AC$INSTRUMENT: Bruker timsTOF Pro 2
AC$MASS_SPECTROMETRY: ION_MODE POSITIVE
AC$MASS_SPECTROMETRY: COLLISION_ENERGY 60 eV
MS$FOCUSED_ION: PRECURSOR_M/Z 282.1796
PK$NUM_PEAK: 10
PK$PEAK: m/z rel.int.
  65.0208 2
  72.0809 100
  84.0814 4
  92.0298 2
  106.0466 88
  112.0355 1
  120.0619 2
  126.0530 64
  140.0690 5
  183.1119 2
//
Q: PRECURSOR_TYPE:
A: [M+H]+
Q: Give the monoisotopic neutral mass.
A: 281.1715
Q: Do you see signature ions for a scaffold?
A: 72.0809 = valine immonium
Q: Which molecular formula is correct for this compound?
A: C12H22F3N3O
Q: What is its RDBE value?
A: 2
Q: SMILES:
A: FC(F)(F)CN1CCN(C(=O)C(N)C(C)C)CC1C
